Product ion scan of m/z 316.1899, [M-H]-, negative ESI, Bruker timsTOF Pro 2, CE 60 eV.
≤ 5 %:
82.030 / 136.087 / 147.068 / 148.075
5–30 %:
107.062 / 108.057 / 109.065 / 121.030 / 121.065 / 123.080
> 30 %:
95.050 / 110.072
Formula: C15H23N7O
Smiles: n1c(C)cc(NC(=O)CN2CCn3c(nnc3C(C)C)C2)n1C
Name: N-(1,3-dimethyl-1H-pyrazol-5-yl)-2-[3-(propan-2-yl)-5H,6H,7H,8H-[1,2,4]triazolo[4,3-a]pyrazin-7-yl]acetamide
